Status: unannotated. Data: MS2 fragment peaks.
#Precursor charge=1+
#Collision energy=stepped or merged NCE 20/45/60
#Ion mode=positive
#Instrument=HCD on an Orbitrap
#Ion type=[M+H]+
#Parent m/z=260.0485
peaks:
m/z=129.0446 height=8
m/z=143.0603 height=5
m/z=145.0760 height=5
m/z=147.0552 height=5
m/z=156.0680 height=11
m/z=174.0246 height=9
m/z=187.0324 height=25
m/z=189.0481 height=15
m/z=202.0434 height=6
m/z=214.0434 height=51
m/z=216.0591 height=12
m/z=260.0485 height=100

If [M+H]+ is correct, the neutral compound is 260.0485 - 1.0073 = 259.0412 Da.
There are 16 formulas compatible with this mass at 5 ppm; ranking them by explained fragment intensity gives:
C12H9N3O2S -1.3 ppm, 100%
C6H8F3N3O5 -1.5 ppm, 77%
C11H11ClFNO3 +0.3 ppm, 64%
C7H12F2NO5P -3.4 ppm, 46%
m/z 129.0446 unexplained by C6H8F3N3O5; explained by C12H9N3O2S as C8H5N2+.
Record: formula C12H9N3O2S; mass accuracy -1.3 ppm; RDBE 10; chosen by fragment support.
Annotated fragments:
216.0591 C11H10N3S+, loss of carbon dioxide (CO2)
214.0434 C11H8N3S+, loss of formic acid (or H2O + CO) (CH2O2)
202.0434 C10H8N3S+, loss of C2H2O2
147.0552 C8H7N2O+, loss of C4H3NOS
129.0446 C8H5N2+, loss of C4H5NO2S
Parts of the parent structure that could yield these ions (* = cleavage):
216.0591 *C[n+]1c(-c2cscn2)[nH]c2ccccc21
214.0434 *C[n+]1c(-c2cscn2)[nH]c2ccccc21
202.0434 *[n+]1c(-c2cscn2)[nH]c2ccccc21
129.0446 *C[n+]1c(*)[nH]c2ccccc21
Answer: [2-(1,3-thiazol-4-yl)-1H-benzimidazol-1-yl]acetic acid; C12H9N3O2S; c1nc(-c2[nH]c3ccccc3[n+]2CC(=O)[O-])cs1
